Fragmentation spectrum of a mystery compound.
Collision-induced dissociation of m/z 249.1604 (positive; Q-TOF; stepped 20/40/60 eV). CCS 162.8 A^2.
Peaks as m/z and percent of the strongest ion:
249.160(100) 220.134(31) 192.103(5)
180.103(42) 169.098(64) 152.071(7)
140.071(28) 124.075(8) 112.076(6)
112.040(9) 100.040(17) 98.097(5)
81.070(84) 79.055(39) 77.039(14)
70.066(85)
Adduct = [M+H]+
Formula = C14H20N2O2
Smiles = O=C(NC1CC=CCC1)C1CC(=O)N(C2CC2)C1
Name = N-(cyclohex-3-en-1-yl)-1-cyclopropyl-5-oxopyrrolidine-3-carboxamide
